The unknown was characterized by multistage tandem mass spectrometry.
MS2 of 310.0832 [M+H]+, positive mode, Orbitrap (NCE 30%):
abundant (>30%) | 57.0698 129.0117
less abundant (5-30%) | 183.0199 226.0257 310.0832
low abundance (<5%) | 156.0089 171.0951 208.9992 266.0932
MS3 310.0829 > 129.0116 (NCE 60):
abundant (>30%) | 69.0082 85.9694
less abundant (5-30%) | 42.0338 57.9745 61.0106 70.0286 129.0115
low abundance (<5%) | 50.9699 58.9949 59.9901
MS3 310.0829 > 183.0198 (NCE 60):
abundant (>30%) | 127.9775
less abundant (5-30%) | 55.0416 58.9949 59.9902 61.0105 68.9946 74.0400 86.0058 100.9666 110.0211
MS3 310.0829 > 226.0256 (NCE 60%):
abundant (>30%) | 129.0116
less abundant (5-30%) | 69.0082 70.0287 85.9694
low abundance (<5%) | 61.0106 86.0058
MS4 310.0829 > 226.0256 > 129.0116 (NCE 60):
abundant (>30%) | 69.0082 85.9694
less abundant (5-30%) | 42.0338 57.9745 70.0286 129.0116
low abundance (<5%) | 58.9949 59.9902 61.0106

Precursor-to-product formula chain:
C11H15F3N3O2S+ -(C7H10F3NO)-> C4H5N2OS+
C11H15F3N3O2S+ -(C6H9NO2)-> C5H6F3N2S+
C11H15F3N3O2S+ -(C5H8O)-> C6H7F3N3OS+ -(C2H2F3N)-> C4H5N2OS+
1. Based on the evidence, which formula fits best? C11H14F3N3O2S
2. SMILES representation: CC(C)(C)C(=O)NC1(C(F)(F)F)N=C2SCCN2C1=O
